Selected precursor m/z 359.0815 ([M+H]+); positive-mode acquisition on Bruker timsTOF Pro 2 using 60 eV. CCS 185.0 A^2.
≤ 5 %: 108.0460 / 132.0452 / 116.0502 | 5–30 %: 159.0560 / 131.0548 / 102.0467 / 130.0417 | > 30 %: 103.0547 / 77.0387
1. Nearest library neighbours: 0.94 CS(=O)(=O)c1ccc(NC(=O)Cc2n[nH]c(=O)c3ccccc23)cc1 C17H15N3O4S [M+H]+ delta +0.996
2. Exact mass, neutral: 358.0736
3. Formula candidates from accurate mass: C16H12ClFN6O (-0.8 ppm), C16H14N4O4S (+1.8 ppm), C16H14F4N2OS (-5.8 ppm), C9H17ClFN6O4P (+5.8 ppm); 131 CHNOPSFCl formulas within 10 ppm
4. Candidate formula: C16H14N4O4S
5. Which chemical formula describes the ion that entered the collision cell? C16H15N4O4S+
6. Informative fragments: 77.0387 = phenyl
7. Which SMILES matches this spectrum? NS(=O)(=O)c1ccc(NC(=O)Cc2n[nH]c(=O)c3ccccc23)cc1
